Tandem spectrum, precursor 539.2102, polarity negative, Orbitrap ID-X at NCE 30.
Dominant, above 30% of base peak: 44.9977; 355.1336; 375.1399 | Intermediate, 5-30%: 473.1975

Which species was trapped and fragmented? [M+HCOO]-. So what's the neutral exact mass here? 494.2116. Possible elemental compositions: C26H32F2O7 (+0.8 ppm), C23H33F3O8 (-1.5 ppm), C25H27F5N4O (+3.0 ppm), C21H32F6O6 (+3.4 ppm), C17H31F5N6O3S (+4.3 ppm); 148 CHNOPSFCl formulas within 5 ppm. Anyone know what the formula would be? C26H32F2O7. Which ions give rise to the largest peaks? 473.1975 C26H30FO7-, 44.9977 CHO2-. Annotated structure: CC(=O)OCC(=O)C12OC(C)(C)OC1CC1C3CC(F)C4=CC(=O)C=CC4(C)C3(F)C(O)CC12C. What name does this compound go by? fluocinonide.
